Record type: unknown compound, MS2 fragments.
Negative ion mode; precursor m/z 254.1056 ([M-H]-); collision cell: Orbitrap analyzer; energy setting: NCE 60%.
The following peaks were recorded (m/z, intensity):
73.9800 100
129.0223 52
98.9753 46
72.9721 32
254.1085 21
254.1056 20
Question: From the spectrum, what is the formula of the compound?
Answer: C12H18ClN3O
Question: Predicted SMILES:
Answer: C(C)c1n[nH]c(C(=O)N2CCCCCC2)c1Cl
